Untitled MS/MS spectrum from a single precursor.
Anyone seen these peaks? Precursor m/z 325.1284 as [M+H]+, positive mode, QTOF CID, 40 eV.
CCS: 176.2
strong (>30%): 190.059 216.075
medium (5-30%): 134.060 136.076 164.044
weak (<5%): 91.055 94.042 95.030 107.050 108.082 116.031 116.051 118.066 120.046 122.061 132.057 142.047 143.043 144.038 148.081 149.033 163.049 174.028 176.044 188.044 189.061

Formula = C15H15F3N4O
Smiles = Oc1cccc(N2CCN(c3ccc(C(F)(F)F)nn3)CC2)c1
